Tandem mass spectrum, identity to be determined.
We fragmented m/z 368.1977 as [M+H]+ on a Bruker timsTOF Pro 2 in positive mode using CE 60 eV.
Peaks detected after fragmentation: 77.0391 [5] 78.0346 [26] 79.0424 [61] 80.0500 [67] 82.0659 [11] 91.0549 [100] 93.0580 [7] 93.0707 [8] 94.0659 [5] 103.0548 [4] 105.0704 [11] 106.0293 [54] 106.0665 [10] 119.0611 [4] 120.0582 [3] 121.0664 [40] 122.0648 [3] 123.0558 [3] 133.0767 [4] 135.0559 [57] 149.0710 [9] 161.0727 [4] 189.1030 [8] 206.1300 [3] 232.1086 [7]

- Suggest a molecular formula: C21H25N3O3
- Give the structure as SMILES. COc1ccccc1CCC(=O)NC1CCN(C(=O)c2ccncc2)CC1
